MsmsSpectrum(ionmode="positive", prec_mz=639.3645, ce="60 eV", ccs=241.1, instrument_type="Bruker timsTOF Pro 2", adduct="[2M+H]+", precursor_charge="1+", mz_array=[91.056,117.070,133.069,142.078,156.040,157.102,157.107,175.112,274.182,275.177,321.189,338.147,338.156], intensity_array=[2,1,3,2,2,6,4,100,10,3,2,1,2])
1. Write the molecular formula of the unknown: C18H25NO4
2. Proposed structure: CC(C)(C)Cc1ccccc1C(=O)N1CCOC(C)(C(=O)O)C1
